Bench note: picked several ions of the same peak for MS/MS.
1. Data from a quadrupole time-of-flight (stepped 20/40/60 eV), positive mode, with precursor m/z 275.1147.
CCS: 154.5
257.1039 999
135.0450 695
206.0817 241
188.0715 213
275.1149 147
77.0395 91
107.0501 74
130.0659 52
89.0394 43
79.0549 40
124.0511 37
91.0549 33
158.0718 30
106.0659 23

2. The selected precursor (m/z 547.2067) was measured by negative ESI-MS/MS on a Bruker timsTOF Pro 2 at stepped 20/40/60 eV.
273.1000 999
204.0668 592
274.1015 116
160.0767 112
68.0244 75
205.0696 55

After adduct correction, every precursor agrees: 274.1074 from 275.1147 as [M+H]+; 274.1070 from 547.2067 as [2M-H]-.
- Formula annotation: C13H14N4O3
- Major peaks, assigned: from the [M+H]+ precursor, 257.1039 C13H13N4O2+; 206.0817 C11H12NO3+; 188.0715 C11H10NO2+; 135.0450 C8H7O2+; 77.0395 C6H5+
- Compound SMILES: N(Cc1cccc(C(=O)O)c1)C(=O)CCn1cncn1
